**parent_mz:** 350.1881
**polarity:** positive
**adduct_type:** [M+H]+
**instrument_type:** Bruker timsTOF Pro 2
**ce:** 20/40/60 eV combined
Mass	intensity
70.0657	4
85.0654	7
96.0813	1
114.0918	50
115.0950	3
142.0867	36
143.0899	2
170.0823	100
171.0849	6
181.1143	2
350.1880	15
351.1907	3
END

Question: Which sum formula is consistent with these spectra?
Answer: C18H24FN3O3
Question: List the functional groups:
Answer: amide, lactam, alcohol, aniline nitrogen, benzene ring, aryl fluoride
Question: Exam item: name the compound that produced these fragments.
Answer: 1-[2-(8-fluoro-5-methyl-2,3,4,5-tetrahydro-1H-1,5-benzodiazepin-1-yl)-2-oxoethyl]-3-hydroxyazepan-2-one
Question: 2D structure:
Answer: CN1CCCN(C(=O)CN2CCCCC(O)C2=O)c2cc(F)ccc21
